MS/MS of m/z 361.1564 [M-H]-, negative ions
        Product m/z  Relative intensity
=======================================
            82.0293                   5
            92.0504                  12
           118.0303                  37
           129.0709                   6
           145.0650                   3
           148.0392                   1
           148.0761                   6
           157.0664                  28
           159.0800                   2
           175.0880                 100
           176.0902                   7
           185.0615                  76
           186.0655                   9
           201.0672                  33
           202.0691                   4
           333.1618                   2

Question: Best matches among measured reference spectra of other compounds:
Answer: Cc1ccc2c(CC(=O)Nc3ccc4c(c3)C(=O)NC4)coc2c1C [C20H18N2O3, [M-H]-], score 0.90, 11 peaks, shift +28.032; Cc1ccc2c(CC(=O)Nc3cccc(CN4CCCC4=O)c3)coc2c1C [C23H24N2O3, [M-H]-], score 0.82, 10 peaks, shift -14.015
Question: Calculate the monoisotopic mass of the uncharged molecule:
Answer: 362.1630
Question: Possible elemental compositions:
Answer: C22H22N2O3 (+1.8 ppm), C12H23FN8O2S (-3.3 ppm), C11H24F2N4O7 (+6.5 ppm), C22H25ClF2 (+6.6 ppm), C12H23ClF4N6 (+7.7 ppm); 76 CHNOPSFCl formulas within 10 ppm
Question: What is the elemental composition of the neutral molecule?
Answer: C22H22N2O3
Question: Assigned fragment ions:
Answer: 201.0672 C11H9N2O2-; 185.0615 C12H9O2-; 175.0880 C10H11N2O-; 157.0664 C11H9O-; 118.0303 C7H4NO-
Question: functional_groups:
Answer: amide; benzene ring; furan
Question: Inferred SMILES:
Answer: Cc1ccc2c(CC(=O)Nc3cccc(C(=O)NC4CC4)c3)coc2c1C
Question: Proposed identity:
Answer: N-cyclopropyl-3-[2-(6,7-dimethyl-1-benzofuran-3-yl)acetamido]benzamide
Question: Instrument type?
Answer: Bruker timsTOF Pro 2
Question: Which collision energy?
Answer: 40 eV
Question: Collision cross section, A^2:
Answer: 201.4
